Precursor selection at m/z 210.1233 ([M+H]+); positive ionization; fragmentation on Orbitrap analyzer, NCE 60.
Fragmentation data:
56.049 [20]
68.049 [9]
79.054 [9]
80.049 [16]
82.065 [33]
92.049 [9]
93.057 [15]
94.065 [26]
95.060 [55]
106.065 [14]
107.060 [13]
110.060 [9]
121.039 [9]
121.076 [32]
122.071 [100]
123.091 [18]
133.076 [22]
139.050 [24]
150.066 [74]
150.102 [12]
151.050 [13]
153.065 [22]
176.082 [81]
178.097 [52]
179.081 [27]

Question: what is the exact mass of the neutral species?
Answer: 209.1164
Question: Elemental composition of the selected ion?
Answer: C10H16N3O2+
Question: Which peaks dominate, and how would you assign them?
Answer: 179.081 C9H11N2O2+, 178.097 C9H12N3O+, 176.082 C9H10N3O+, 150.066 C7H8N3O+, 122.071 C6H8N3+, 121.076 C7H9N2+, 95.060 C5H7N2+, 82.065 C5H8N+
Question: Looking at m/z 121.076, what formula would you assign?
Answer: C7H9N2+
Question: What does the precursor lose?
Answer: CH4O (methanol) to 178.097; C4H8O2 (C4H8O2) to 122.071
Question: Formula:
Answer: C10H15N3O2
Question: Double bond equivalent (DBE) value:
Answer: 5
Question: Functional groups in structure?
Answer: ester; methoxy; secondary amine; piperidine; imidazole
Question: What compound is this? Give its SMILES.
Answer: COC(=O)c1cnc(C2CCNCC2)[nH]1
Question: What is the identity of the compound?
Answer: methyl 2-(piperidin-4-yl)-1H-imidazole-4-carboxylate
